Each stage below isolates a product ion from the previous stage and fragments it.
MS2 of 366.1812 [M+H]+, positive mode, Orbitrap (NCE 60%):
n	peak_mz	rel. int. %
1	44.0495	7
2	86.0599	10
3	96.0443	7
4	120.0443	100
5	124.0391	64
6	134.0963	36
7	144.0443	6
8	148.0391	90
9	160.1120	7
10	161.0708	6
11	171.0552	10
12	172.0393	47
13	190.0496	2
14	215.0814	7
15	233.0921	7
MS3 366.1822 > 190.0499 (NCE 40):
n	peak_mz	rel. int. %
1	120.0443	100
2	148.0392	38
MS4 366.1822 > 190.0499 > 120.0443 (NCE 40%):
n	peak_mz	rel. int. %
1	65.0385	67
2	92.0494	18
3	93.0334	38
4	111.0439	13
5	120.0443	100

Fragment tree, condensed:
C21H24N3O3+ -(C11H16N2)-> C10H8NO3+ -(C3H2O2)-> C7H6NO+
1. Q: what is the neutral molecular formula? C21H23N3O3
2. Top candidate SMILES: c12ccccc1NC(=O)C(CC(=O)N1CCN(C)CC1c1ccccc1)O2
3. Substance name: 2-[2-(4-methyl-2-phenylpiperazin-1-yl)-2-oxoethyl]-3,4-dihydro-2H-1,4-benzoxazin-3-one
